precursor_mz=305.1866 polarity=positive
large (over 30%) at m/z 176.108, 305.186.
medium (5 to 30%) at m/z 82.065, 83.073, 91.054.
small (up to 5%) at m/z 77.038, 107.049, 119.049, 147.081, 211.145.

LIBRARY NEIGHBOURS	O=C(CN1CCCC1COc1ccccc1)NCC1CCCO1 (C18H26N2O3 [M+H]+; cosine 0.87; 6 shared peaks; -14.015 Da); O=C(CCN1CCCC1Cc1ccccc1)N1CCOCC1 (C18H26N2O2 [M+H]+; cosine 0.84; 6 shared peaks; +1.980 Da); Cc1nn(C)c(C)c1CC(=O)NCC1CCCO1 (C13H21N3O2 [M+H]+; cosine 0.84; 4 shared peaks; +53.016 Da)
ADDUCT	[M+H]+
FORMULA	C17H24N2O3
FRAGMENTS	176.108 C11H14NO+, 119.049 C8H7O+, 91.054 C7H7+, 83.073 C5H9N+, 82.065 C5H8N+
SMILES	C1CC(Oc2ccccc2)CN1CC(=O)NCC1CCCO1
INSTRUMENT	Bruker timsTOF Pro 2
COLLISION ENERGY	20/40/60 eV combined
CCS	179.7
